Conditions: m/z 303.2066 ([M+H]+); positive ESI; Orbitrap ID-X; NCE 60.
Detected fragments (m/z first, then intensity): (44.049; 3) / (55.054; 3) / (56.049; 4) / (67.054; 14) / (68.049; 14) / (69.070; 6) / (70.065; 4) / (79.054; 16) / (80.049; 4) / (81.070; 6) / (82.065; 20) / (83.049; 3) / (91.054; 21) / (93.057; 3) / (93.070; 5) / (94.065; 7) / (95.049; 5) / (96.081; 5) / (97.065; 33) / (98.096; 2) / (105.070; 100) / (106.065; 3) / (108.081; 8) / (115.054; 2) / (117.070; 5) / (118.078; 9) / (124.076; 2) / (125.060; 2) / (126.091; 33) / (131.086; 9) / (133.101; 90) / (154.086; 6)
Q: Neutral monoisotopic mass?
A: 302.1994
Q: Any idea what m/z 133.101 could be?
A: C10H13+
Q: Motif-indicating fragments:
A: 91.054 = benzyl/tropylium
Q: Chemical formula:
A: C18H26N2O2
Q: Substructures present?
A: amide, secondary amine, benzene ring, pyrrolidine
Q: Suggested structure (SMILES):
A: CC(C)c1ccc(CNC(=O)C23CCOCC2CNC3)cc1
Q: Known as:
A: rac-(3aR,7aR)-N-{[4-(propan-2-yl)phenyl]methyl}-octahydropyrano[3,4-c]pyrrole-7a-carboxamide
